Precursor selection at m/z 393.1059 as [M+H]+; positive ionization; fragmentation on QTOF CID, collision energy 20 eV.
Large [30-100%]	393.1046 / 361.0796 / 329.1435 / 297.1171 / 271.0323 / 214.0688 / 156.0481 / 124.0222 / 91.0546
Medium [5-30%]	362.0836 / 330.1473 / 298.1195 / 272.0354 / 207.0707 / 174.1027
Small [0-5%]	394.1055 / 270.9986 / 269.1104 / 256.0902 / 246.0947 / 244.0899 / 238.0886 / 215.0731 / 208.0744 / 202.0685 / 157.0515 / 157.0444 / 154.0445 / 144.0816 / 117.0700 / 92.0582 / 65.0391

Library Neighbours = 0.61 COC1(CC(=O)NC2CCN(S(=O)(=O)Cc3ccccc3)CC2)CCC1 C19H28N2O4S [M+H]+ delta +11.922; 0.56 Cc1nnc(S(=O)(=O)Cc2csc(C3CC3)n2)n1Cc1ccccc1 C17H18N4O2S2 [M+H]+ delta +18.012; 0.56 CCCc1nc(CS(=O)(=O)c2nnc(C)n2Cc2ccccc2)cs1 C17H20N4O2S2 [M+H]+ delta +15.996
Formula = C17H20N4O3S2
Fragments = 361.0796 C16H17N4O2S2+; 174.1027 C10H12N3+; 156.0481 C7H10NOS+; 124.0222 C6H6NS+; 91.0546 C7H7+
Name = 4-benzyl-3-{[2-(1-methoxyethyl)-1,3-thiazol-4-yl]methanesulfonyl}-5-methyl-4H-1,2,4-triazole
Smiles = COC(C)c1nc(CS(=O)(=O)c2nnc(C)n2Cc2ccccc2)cs1
